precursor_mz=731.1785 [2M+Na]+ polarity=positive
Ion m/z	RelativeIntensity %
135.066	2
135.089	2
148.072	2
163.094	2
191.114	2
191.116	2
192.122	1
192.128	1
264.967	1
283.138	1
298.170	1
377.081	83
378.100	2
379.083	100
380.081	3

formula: C16H23BrN2O2
groups: amide, secondary amine, benzene ring, piperidine, aryl bromide
smiles: C1CC(NC)CCN1C(=O)C(C)Oc1ccc(C)cc1Br
instrument: Bruker timsTOF Pro 2
collision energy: 20/40/60 eV combined
ccs: 257.4
